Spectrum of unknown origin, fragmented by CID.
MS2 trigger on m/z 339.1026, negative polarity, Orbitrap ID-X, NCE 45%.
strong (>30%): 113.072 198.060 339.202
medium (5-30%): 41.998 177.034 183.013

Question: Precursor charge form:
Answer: [M-H]-
Question: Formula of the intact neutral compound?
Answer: C15H20N2O5S
Question: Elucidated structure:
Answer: CC(C)c1ccc(C(=O)O)cc1S(=O)(=O)N1CCNC(=O)CC1
